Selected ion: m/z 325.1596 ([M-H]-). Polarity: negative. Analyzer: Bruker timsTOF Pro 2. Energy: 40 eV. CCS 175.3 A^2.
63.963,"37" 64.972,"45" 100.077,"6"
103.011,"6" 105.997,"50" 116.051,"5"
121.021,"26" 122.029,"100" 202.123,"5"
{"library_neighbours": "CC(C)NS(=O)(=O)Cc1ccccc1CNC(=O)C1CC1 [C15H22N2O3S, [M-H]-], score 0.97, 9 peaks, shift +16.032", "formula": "C16H26N2O3S", "fragments": "202.123 C13H16NO-; 122.029 C3H8NO2S-; 121.021 C3H7NO2S-; 105.997 C2H4NO2S-; 103.011 C3H5NOS-; 100.077 C5H10NO-; 64.972 HO2S-; 63.963 O2S-", "rdbe": "5", "name": "2,2-dimethyl-N-[(2-{[(propan-2-yl)sulfamoyl]methyl}phenyl)methyl]propanamide", "smiles": "CC(C)NS(=O)(=O)Cc1ccccc1CNC(=O)C(C)(C)C"}
